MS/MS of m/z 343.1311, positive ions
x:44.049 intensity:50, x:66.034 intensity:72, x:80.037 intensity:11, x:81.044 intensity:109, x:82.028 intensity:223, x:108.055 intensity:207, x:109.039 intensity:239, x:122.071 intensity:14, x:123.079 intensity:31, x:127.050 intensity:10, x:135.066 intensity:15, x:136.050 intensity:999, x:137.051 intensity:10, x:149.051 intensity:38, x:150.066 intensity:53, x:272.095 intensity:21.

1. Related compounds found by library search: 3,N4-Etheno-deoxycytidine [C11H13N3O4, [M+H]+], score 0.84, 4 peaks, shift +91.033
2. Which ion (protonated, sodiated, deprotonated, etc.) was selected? [M+H]+
3. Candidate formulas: C16H15FN6O2 (-0.7 ppm), C14H25F2O3PS (+2.4 ppm), C13H24F2N2O2S2 (-2.6 ppm), C18H19ClN4O (-2.7 ppm); 38 CHNOPSFCl formulas within 5 ppm
4. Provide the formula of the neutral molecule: C16H15FN6O2
5. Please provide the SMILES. CNC(=O)CN(C)c1ncncc1-c1nc(-c2ccccc2F)no1
6. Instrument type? Orbitrap ID-X
7. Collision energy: 60% (normalized)
